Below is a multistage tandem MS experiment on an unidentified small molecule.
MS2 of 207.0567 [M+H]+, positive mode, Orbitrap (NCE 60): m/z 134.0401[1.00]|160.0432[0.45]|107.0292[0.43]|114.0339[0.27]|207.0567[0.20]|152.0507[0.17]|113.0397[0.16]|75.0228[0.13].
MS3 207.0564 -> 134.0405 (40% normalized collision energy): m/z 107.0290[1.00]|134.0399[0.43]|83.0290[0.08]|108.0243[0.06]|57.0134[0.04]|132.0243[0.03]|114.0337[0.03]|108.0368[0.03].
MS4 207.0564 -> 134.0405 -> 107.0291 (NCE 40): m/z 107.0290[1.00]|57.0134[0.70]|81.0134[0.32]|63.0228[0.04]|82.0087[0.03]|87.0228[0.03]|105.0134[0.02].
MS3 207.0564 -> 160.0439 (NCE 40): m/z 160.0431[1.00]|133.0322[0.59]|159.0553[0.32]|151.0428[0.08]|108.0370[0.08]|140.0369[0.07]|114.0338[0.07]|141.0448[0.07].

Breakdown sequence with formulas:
C10H8FN2O2+ -(CH3O2)-> C9H5FN2+
Anyone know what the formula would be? C10H7FN2O2
What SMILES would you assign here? O=C(O)c1ccn(-c2ccccc2F)n1
